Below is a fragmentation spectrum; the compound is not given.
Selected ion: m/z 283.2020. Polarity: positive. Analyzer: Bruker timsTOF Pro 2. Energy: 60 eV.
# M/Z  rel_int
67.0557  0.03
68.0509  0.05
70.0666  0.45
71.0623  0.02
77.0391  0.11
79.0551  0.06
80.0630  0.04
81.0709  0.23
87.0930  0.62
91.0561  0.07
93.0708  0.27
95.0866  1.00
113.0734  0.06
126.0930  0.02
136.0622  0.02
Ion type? [M+H]+. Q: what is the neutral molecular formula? C15H26N2O3. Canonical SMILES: CCC(=O)N1CCC(NC(=O)CC2(O)CCCCC2)C1.
